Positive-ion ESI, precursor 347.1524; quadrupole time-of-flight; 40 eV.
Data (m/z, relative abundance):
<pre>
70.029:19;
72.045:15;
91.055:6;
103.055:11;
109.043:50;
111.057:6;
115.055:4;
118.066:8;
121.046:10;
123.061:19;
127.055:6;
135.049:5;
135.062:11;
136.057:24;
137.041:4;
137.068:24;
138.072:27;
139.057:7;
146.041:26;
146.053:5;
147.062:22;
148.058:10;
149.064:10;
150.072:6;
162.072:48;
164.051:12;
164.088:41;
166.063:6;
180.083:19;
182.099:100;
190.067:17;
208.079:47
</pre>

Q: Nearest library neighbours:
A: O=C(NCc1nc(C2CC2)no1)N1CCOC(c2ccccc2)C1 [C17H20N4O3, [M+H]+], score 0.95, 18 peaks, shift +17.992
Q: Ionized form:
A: [M+H]+
Q: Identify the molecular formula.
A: C17H19FN4O3
Q: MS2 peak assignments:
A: 182.099 C10H13FNO+, 162.072 C10H9FN+, 109.043 C7H6F+
Q: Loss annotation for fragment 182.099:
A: C7H7N3O2
Q: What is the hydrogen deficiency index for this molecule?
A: 10
Q: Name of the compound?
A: N-[(3-cyclopropyl-1,2,4-oxadiazol-5-yl)methyl]-2-(3-fluorophenyl)morpholine-4-carboxamide
Q: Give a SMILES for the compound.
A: O=C(NCc1nc(C2CC2)no1)N1CCOC(c2cccc(F)c2)C1
